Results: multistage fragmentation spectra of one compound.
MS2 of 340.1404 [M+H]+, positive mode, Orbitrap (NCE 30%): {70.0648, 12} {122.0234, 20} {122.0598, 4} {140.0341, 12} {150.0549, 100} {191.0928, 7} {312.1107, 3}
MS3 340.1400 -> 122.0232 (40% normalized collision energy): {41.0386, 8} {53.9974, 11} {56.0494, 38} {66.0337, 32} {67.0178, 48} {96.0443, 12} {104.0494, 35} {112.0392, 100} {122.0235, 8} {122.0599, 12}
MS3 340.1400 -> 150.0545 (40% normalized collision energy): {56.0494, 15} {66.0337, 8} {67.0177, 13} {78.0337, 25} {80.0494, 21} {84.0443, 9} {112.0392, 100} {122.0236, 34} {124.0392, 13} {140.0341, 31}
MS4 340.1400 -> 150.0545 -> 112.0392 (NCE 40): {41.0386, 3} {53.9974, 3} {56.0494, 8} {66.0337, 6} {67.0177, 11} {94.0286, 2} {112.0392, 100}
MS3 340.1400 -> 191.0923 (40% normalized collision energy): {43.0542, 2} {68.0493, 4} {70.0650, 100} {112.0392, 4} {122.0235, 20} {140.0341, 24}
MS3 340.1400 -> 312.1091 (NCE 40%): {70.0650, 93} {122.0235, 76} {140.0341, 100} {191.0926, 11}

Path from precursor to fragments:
C17H18N5O3+ -(C11H14N4O)-> C6H4NO2+
C17H18N5O3+ -(C9H10N4O)-> C8H8NO2+ -(C3H2)-> C5H6NO2+
C17H18N5O3+ -(C8H7NO2)-> C9H11N4O+
C17H18N5O3+ -(C2H4)-> C15H14N5O3+
Anyone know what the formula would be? C17H17N5O3. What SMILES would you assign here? CCOc1ncccc1C(=O)N1CCC(Oc2nccnc2C#N)C1.
